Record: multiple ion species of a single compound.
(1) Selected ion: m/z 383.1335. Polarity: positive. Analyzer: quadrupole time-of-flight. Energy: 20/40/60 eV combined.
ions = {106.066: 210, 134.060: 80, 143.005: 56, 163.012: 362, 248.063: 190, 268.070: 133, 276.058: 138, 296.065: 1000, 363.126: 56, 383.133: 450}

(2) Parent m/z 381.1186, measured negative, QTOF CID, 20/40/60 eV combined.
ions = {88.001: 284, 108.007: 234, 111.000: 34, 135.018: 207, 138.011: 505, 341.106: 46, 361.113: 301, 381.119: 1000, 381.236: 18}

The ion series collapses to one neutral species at 382.1262 from 383.1335 as [M+H]+, 382.1259 from 381.1186 as [M-H]-.
Which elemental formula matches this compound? C17H17F3N4O3. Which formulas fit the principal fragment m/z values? from the [M-H]- precursor, 361.113 C17H15F2N4O3-; 341.106 C17H14FN4O3-; 138.011 C5HFN3O-; 135.018 C4H2F3N2-. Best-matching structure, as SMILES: Cc1ccc(NC(=O)c2[nH]ncc2C(F)(F)F)cc1C(=O)N1CCOCC1.
